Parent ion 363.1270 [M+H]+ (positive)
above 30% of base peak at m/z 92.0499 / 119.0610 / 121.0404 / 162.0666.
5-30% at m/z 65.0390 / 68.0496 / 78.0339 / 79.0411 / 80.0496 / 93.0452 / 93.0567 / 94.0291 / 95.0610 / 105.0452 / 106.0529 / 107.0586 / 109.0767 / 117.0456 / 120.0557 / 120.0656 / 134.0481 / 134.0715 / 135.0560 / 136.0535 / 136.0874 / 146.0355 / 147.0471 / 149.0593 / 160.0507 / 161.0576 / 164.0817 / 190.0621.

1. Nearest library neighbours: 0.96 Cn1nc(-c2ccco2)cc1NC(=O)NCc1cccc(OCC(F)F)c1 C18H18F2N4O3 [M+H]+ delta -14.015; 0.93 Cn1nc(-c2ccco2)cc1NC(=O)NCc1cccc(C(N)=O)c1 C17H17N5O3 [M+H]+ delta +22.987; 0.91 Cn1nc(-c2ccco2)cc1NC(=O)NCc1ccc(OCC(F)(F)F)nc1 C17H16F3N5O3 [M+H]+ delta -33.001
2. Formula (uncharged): C17H16F2N4O3
3. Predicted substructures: urea; benzene ring; furan; pyrazole
4. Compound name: 1-{[3-(difluoromethoxy)phenyl]methyl}-3-[3-(furan-2-yl)-1-methyl-1H-pyrazol-5-yl]urea
5. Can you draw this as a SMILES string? Cn1nc(-c2ccco2)cc1NC(=O)NCc1cccc(OC(F)F)c1
6. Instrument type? Bruker timsTOF Pro 2
7. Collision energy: 60 eV
8. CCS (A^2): 181.6
